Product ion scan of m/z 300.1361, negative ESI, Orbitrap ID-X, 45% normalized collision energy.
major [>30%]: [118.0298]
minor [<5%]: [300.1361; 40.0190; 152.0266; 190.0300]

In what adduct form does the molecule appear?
[M-H]-
Formulas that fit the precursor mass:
C9H25ClN5O2P (-0.2 ppm), C8H21ClFN7O2 (+1.5 ppm), C16H19N3O3 (+2.4 ppm), C13H26ClF2NS (-2.9 ppm), C8H23N5O5S (+4.6 ppm); 13 CHNOPSFCl formulas within 5 ppm
Which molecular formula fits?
C16H19N3O3
Tentative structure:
C(=O)(NC1COC(C)(C)C1)c1cc(-c2ccccc2O)n[nH]1
